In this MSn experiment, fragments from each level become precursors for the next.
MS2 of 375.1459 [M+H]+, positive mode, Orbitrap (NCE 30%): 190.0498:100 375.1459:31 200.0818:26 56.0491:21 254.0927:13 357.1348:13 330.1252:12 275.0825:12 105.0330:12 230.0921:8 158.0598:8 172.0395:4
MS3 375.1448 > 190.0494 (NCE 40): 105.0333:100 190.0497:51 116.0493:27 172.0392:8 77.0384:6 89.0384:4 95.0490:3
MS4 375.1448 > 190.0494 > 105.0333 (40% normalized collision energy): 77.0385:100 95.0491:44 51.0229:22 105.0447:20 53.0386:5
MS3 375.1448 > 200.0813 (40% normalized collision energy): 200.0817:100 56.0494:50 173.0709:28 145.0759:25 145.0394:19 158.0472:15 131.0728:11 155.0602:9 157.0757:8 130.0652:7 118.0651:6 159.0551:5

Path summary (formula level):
C21H19N4O3+ -(C10H9NO2)-> C11H10N3O+
FORMULA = C21H18N4O3
NAME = N-(1,5-dimethyl-3-oxo-2-phenyl-2,3-dihydro-1H-pyrazol-4-yl)-5-phenyl-3-isoxazolecarboxamide
SMILES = Cc1c(NC(=O)c2cc(-c3ccccc3)on2)c(=O)n(-c2ccccc2)n1C
